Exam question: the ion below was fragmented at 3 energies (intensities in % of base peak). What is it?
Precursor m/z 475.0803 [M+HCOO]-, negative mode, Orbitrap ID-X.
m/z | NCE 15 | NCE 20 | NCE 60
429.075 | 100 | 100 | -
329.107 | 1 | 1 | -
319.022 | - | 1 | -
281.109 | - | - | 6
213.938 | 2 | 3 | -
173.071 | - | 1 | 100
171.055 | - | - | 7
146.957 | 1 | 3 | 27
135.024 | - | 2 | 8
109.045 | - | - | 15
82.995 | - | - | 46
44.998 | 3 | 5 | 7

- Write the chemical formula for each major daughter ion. 429.075 C21H18FN2O3S2-, 82.995 C4H3S-
- Top-ranked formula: C21H19FN2O3S2
- What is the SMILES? O=C(Cc1ccc(F)cc1)Nc1ccc2c(c1)N(S(=O)(=O)c1cccs1)CCC2
